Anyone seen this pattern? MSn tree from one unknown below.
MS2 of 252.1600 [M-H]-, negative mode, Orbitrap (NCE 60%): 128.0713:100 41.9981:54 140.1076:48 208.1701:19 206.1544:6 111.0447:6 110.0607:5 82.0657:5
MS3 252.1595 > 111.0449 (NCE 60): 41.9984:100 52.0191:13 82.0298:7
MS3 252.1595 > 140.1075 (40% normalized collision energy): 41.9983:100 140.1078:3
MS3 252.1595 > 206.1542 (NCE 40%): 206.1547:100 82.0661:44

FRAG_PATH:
C14H22NO3- -(C8H15NO)-> C6H7O2-
C14H22NO3- -(C6H8O2)-> C8H14NO-
C14H22NO3- -(CH2O2)-> C13H20NO-
Empirical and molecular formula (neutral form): C14H23NO3. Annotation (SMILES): O=C(O)C1CCC(NC(=O)C2CCCCCC2)C1.
